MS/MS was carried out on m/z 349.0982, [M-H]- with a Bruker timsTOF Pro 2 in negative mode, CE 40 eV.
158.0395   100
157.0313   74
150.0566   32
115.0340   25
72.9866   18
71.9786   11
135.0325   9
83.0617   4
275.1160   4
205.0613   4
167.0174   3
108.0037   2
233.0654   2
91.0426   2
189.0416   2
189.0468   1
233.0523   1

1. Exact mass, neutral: 350.1049
2. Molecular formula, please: C15H18N4O4S
3. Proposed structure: CCCn1c(O)nnc1SCC(=O)Nc1ccc(C(=O)OC)cc1
